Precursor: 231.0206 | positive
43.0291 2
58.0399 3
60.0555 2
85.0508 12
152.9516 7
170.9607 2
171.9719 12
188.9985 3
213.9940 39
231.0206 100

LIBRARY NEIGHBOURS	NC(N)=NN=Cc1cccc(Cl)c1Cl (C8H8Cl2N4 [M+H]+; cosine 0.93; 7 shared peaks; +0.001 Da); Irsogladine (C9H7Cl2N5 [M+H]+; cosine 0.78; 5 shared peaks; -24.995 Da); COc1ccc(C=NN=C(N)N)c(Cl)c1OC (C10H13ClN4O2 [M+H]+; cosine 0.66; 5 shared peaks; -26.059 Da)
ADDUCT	[M+H]+
FORMULA	C8H8Cl2N4
PRECURSOR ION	C8H9Cl2N4+
FRAGMENTS	213.9940 C8H6Cl2N3+; 171.9719 C7H4Cl2N+; 85.0508 C2H5N4+; 58.0399 CH4N3+
NEUTRAL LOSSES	H3N (ammonia) to 213.9940
GROUPS	guanidine, benzene ring, aryl chloride
SMILES	NC(N)=NN=Cc1c(Cl)cccc1Cl
NAME	guanabenz
INSTRUMENT	Orbitrap ID-X
COLLISION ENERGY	NCE 20%
